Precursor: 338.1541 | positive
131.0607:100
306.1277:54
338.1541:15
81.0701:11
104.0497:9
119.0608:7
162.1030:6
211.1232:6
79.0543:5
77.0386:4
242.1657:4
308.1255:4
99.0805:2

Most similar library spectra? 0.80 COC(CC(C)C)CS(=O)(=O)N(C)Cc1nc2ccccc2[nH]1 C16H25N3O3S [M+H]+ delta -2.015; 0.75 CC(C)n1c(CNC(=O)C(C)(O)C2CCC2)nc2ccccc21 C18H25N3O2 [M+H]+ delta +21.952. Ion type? [M+H]+. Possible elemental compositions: C16H20F5NO (+0.9 ppm), C16H23N3O3S (+2.4 ppm), C16H20FN3O4 (+9.0 ppm); 47 CHNOPSFCl formulas within 10 ppm. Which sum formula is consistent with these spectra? C16H23N3O3S. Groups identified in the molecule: methoxy, sulfonamide, benzene ring, imidazole. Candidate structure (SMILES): COC1(CS(=O)(=O)N(C)Cc2nc3ccccc3[nH]2)CCCC1. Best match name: N-[(1H-1,3-benzodiazol-2-yl)methyl]-1-(1-methoxycyclopentyl)-N-methylmethanesulfonamide. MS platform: Bruker timsTOF Pro 2. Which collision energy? stepped 20/40/60 eV. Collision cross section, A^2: 175.3.
